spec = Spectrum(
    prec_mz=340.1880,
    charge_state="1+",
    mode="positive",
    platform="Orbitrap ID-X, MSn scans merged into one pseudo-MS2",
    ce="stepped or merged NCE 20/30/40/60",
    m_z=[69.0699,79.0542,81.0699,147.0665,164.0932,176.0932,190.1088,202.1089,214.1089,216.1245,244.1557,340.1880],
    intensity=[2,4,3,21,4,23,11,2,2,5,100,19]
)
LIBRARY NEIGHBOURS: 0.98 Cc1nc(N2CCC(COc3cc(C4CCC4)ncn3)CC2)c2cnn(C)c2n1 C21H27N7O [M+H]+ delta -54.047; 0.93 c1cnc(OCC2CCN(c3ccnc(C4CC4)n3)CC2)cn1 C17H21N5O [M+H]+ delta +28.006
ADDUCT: [M+H]+
NEUTRAL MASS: 339.1808
FORMULA: C17H21N7O
NAME: 3-[(1-{1,6-dimethyl-1H-pyrazolo[3,4-d]pyrimidin-4-yl}piperidin-4-yl)methyl]-3,4-dihydropyrimidin-4-one
SMILES: Cc1nc(N2CCC(Cn3cnccc3=O)CC2)c2cnn(C)c2n1
